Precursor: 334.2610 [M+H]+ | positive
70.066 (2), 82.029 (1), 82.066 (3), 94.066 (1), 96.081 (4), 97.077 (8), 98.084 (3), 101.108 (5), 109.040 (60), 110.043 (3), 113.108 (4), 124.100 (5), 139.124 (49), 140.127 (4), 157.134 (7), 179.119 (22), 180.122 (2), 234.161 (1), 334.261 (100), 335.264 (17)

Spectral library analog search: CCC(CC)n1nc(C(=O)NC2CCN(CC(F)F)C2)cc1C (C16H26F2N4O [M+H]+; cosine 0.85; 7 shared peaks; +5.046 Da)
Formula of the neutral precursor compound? C18H31N5O
Q: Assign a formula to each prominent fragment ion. 179.119 C10H15N2O+; 139.124 C8H15N2+; 109.040 C5H5N2O+
Which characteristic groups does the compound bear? amide, tertiary amine, piperazine, pyrazole
Inferred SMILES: CCC(CC)n1ncc(C(=O)N2CC(N3CCN(C)CC3)C2)c1C
Which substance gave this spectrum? 1-methyl-4-{1-[5-methyl-1-(pentan-3-yl)-1H-pyrazole-4-carbonyl]azetidin-3-yl}piperazine
Instrument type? Bruker timsTOF Pro 2
Energy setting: stepped 20/40/60 eV
CCS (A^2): 188.2
